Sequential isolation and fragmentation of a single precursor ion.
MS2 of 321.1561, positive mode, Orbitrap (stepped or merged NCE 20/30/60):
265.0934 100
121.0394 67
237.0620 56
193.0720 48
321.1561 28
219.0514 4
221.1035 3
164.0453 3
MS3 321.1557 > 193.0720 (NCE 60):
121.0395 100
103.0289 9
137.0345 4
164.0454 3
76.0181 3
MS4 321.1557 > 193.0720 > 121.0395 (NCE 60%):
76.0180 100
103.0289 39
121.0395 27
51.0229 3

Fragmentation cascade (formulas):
C15H21N4O4+ -(C7H12O2)-> C8H9N4O2+
How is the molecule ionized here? [M+H]+. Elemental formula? C15H20N4O4. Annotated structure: CCOc1ccc(-c2noc(CNC(=O)OC(C)(C)C)n2)cn1.
